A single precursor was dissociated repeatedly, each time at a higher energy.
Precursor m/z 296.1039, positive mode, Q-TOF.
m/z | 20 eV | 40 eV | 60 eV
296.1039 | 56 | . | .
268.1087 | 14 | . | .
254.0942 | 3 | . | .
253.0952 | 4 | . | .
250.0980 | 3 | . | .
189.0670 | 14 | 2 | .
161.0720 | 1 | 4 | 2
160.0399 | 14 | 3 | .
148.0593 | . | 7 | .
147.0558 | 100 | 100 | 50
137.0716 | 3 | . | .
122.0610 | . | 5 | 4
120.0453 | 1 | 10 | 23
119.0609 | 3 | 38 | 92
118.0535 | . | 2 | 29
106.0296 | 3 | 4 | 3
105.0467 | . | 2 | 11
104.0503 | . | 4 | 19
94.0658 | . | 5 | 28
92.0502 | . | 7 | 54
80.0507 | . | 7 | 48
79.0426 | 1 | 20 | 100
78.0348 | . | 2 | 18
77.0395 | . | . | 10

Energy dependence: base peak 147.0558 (C8H7N2O+) at low CE -> 79.0426 (C5H5N+) at high CE.
ADDUCT: [M+H]+
FRAGMENTS: 268.1087 C15H14N3O2+, 189.0670 C10H9N2O2+, 147.0558 C8H7N2O+, 120.0453 C7H6NO+, 119.0609 C7H7N2+, 118.0535 C7H6N2+, 104.0503 C7H6N+, 94.0658 C6H8N+
FORMULA: C16H13N3O3
SMILES: N(C(=O)c1cc(-c2ccncc2)on1)c1c(C)cccc1O
